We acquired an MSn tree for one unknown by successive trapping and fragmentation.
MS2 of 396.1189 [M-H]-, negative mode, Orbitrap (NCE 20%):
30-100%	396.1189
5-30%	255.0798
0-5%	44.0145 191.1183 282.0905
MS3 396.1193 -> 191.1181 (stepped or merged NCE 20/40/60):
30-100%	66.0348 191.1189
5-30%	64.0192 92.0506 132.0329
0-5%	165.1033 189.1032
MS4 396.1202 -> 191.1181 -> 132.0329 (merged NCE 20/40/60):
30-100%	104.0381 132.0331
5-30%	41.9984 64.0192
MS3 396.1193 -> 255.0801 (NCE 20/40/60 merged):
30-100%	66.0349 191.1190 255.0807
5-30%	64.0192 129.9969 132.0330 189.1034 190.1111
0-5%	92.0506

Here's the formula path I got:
C18H20F2N3O3S- -(C7H5F2NO2S)-> C11H15N2O- -(C4H11)-> C7H4N2O-
C18H20F2N3O3S- -(C7H5F2N)-> C11H15N2O3S-
1. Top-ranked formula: C18H21F2N3O3S
2. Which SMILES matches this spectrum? CC(C)CN1CCn2cc(S(=O)(=O)NCc3ccc(F)cc3F)cc2C1=O
